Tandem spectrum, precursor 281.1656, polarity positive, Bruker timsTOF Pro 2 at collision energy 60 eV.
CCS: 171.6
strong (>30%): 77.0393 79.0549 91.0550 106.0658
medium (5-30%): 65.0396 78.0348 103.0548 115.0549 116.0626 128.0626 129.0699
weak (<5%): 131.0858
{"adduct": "[M+H]+", "neutral_mass": "280.1576", "precursor_ion": "C18H21N2O+", "fragments": "106.0658 C7H8N+, 91.0550 C7H7+, 77.0393 C6H5+", "diagnostic_ions": "91.0550 = benzyl/tropylium; 77.0393 = phenyl", "formula": "C18H20N2O", "rdbe": "10", "groups": "amide; aniline nitrogen; benzene ring; pyrrolidine", "smiles": "c1ccccc1C1CCN(C(=O)c2cccc(NC)c2)C1"}
